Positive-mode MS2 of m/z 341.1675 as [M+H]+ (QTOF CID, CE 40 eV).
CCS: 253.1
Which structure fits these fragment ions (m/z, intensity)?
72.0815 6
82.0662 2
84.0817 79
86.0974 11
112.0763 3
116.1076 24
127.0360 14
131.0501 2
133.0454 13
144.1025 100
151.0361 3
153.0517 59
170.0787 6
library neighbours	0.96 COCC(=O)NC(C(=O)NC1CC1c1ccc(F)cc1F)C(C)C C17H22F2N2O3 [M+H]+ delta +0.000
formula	C17H22F2N2O3
smiles	COCC(=O)NC(C(=O)NC1CC1c1c(F)cccc1F)C(C)C
